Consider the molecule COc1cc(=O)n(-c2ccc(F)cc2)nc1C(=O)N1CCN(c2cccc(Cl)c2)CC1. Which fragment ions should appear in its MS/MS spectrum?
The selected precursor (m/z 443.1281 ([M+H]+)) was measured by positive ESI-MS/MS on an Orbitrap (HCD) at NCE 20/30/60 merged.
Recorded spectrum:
|| m/z || intensità ||
|| 443.127 || 48 ||
|| 265.062 || 42 ||
|| 247.051 || 39 ||
|| 181.053 || 3 ||
|| 154.042 || 3 ||
|| 123.035 || 100 ||
|| 113.039 || 30 ||
|| 75.023 || 2 ||
|| 70.028 || 3 ||
